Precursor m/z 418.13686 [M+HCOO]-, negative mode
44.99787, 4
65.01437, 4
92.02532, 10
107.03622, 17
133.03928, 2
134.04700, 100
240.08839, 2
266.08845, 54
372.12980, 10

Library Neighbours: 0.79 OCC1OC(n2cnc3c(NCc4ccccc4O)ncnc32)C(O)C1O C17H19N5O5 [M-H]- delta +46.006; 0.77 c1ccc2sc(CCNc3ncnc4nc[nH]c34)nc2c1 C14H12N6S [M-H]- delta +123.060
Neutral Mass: 373.1386
Formula: C17H19N5O5
Neutral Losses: CH2O2 (formic acid from the adduct) to 372.12980
Class: Purine nucleosides
Name: N6-(4-Hydroxybenzyl)-adenosine
Smiles: O1C(CO)C(O)C(O)C1n1cnc2c(NCc3ccc(O)cc3)ncnc21
Reported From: Solanum lycopersicum, Gastrodia elata
Instrument: Orbitrap ID-X, MSn scans merged into one pseudo-MS2
Collision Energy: stepped or merged NCE 15/20/40/60
